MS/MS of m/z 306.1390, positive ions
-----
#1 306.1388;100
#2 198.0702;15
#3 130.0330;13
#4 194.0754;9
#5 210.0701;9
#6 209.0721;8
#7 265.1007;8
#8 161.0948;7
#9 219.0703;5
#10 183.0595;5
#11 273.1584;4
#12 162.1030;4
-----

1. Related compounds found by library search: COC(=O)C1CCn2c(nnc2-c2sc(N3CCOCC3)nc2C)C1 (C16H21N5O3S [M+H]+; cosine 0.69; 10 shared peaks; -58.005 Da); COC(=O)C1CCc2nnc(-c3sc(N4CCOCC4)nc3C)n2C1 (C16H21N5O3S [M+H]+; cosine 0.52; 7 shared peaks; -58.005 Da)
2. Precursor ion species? [M+H]+
3. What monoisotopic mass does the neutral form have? 305.1310
4. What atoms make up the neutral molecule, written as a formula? C14H19N5OS
5. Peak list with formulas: 265.1007 C11H15N5OS+; 219.0703 C10H11N4S+; 183.0595 C8H11N2OS+
6. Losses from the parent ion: C4H9NO (morpholine) to 219.0703
7. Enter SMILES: Cc1nc(N2CCOCC2)sc1-c1nnc2n1CCCC2
8. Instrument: Bruker timsTOF Pro 2
9. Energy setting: 40 eV
10. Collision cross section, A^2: 173.4
